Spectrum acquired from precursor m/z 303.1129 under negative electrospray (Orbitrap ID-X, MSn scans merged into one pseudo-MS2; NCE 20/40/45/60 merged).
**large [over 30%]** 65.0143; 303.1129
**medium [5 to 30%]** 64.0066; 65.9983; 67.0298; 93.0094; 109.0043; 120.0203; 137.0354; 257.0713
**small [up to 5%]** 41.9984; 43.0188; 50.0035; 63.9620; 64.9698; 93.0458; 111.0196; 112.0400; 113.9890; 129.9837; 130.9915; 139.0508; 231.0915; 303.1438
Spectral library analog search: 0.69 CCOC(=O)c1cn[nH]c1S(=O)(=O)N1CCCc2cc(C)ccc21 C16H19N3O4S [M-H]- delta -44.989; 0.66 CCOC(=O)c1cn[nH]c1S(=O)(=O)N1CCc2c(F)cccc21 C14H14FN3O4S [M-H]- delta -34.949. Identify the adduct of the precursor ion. [M-H]-. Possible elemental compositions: C11H20N4O4S (-1.1 ppm), C12H13FN8O (+1.8 ppm), C8H18F2N4O6 (+2.4 ppm), C13H21ClN2O4 (+3.9 ppm); 21 CHNOPSFCl formulas within 5 ppm. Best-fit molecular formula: C11H20N4O4S. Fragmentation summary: 257.0713 C9H13N4O3S-; 65.0143 C3HN2-; 64.0066 C3N2-. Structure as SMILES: [nH]1ncc(C(=O)OCC)c1S(=O)(=O)NCCN(C)CC.
